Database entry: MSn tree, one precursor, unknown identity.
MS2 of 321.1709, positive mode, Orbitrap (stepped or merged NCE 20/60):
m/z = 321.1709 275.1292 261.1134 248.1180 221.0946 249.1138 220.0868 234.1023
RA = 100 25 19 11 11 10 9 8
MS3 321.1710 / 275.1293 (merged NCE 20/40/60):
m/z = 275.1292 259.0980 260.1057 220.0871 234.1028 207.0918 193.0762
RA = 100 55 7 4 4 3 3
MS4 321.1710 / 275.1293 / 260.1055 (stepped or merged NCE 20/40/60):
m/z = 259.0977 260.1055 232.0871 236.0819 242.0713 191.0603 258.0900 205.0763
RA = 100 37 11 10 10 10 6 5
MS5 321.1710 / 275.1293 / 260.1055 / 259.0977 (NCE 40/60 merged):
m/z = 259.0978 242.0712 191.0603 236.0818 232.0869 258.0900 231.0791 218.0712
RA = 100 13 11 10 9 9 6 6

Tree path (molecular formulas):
C19H21N4O+, minus C2H6O gives C17H15N4+, minus CH3 gives C16H12N4+, minus H gives C16H11N4+
1. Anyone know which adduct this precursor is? [M+H]+
2. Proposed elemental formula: C19H20N4O
3. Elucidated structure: CNc1ccc(-c2nc(N3CCOCC3)cc3ccccc23)cn1
